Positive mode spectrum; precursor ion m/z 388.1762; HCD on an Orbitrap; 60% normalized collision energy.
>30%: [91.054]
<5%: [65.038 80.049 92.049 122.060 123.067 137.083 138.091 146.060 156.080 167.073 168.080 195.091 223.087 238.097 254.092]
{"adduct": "[M+H]+", "formula": "C22H21N5O2", "precursor_ion": "C22H22N5O2+", "smiles": "COc1ccc(C)cc1NC(=O)c1nnn(Cc2ccccc2)c1-n1cccc1"}
